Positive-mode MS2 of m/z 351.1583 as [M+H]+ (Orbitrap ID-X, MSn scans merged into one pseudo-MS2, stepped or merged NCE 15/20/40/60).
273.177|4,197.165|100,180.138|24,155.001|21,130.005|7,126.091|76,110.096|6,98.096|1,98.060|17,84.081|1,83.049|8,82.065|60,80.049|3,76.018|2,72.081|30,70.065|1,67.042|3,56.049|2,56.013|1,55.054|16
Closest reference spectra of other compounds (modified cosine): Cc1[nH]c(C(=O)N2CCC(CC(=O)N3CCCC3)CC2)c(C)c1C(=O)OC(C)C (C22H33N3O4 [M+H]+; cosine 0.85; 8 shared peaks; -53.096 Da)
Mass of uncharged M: 350.1510
Which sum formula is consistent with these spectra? C17H23ClN4O2
What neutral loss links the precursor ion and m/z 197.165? C6H3ClN2O
Substructures: amide; urea; pyridine; piperidine; pyrrolidine; aryl chloride
What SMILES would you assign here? O=C(CC1CCN(C(=O)Nc2cc(Cl)ccn2)CC1)N1CCCC1
